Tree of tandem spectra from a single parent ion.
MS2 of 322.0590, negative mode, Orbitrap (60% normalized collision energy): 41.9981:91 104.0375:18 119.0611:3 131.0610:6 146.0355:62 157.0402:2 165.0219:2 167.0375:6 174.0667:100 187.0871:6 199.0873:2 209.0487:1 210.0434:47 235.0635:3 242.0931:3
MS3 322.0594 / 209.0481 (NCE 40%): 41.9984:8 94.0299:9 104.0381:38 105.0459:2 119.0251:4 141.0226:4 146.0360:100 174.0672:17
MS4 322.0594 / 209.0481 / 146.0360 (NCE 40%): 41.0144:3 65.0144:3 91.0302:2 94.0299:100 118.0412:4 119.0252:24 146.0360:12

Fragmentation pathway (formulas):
C14H13ClN3O4-, minus C4H3NO3 gives C10H10ClN2O-
Adduct: [M-H]-
Formula: C14H14ClN3O4
Smiles: O=C1NCCN1c1cc(NC(=O)C2(C(=O)O)CC2)ccc1Cl
